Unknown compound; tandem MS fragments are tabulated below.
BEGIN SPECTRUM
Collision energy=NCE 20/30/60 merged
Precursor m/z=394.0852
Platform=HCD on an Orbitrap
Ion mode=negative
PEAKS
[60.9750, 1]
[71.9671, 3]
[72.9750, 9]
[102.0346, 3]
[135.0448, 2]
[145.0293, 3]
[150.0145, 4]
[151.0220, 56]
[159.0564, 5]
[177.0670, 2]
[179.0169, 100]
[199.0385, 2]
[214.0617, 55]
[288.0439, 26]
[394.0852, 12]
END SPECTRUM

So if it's [M-H]-, the molecule itself is 394.0852 + 1.0073 = 395.0925 Da.
Formula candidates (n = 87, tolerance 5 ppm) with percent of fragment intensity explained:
C13H14FN9O3S +0.1 ppm, 100%
C14H18N7O3PS -1.2 ppm, 100%
C15H18ClN7O2S -1.6 ppm, 100%
C20H17N3O4S -3.8 ppm, 100%
Candidate C20H17N3O4S preferred (-3.8 ppm, RDBE 14); candidates such as C13H14FN9O3S achieve the same coverage only with more heteroatom kinds.
Annotated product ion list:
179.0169 C9H7O2S-, loss of C11H9N3O2
159.0564 C9H7N2O-, loss of C11H9NO3S
151.0220 C8H7OS-, loss of C12H9N3O3
150.0145 C8H6OS-, loss of C12H10N3O3
145.0293 C9H5O2-, loss of C11H11N3O2S
72.9750 C2HOS-, loss of C18H15N3O3
Proposed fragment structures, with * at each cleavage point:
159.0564 *c1nc2ccccc2c(=O)n1C
Record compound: Balaglitazone [C20H17N3O4S] Cn1c(COc2ccc(CC3SC(=O)NC3=O)cc2)nc2ccccc2c1=O
What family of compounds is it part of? Organoheterocyclic compounds > Diazanaphthalenes > Benzodiazines
